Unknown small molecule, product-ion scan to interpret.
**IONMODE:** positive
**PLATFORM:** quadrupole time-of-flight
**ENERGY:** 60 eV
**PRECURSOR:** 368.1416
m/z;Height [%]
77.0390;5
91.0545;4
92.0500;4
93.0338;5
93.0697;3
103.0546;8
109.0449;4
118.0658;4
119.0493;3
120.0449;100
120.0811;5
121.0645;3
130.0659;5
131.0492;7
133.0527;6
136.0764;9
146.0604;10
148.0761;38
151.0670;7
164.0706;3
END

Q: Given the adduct [M+H]+, what is the neutral mass? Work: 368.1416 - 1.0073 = 367.1343 Da.
Elemental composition C20H18FN3O3 (+3.0 ppm, RDBE 13), picked from 90 formulas within 10 ppm.
Fragment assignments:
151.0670 C8H8FN2+, loss of C12H11NO3
148.0761 C9H10NO+, loss of C11H9FN2O2
146.0604 C9H8NO+, loss of C11H11FN2O2
133.0527 C8H7NO+, loss of C12H12FN2O2
131.0492 C9H7O+, loss of C11H12FN3O2
120.0449 C7H6NO+, loss of C13H13FN2O2
103.0546 C8H7+, loss of C12H12FN3O3
Hence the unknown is Cc1ccc(-c2noc(CCN3C(=O)C(C)Oc4ccccc43)n2)cc1F, corresponding to C20H18FN3O3.
